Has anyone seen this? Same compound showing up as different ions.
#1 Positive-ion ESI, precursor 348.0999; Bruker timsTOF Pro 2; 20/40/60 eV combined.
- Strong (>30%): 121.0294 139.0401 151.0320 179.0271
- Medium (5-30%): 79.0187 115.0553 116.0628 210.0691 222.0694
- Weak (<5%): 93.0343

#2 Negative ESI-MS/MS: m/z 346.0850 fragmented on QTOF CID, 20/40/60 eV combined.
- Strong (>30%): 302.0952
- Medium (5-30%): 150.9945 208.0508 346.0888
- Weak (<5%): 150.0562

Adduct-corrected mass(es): 347.0926 from 348.0999 as [M+H]+, 347.0923 from 346.0850 as [M-H]-.
- Which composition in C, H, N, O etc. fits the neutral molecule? C18H18ClNO4
- Fragment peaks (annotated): from the [M+H]+ precursor, 179.0271 C10H8ClO+; 151.0320 C9H8Cl+; 139.0401 C7H7O3+; 121.0294 C7H5O2+; 116.0628 C9H8+
- Predicted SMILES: Cc1oc(CN(C)C(=O)C2(c3cccc(Cl)c3)CC2)cc1C(=O)O
